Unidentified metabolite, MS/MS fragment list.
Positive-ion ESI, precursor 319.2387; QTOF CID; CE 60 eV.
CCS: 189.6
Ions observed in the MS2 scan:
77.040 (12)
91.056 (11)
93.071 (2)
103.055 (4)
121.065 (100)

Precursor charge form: [M+H]+. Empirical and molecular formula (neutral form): C19H30N2O2. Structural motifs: amide; tertiary amine; benzene ring; piperidine. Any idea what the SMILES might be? C(CC)Oc1ccc(CNC(=O)C2CCN(C)C(C)C2)c(C)c1. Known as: (2S,4S)-1,2-dimethyl-N-[(2-methyl-4-propoxyphenyl)methyl]piperidine-4-carboxamide.
